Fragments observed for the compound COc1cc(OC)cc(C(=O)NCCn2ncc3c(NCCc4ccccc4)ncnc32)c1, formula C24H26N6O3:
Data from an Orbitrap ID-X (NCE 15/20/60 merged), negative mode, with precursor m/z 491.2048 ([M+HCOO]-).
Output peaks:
44.9976  3 | 91.0548  4 C7H7- | 134.0468  97 C5H4N5- | 146.0468  13 C6H4N5- | 148.0625  26 C6H6N5- | 192.0664  3 C10H10NO3- | 238.1098  23 C13H12N5- | 445.1992  100 C24H25N6O3-
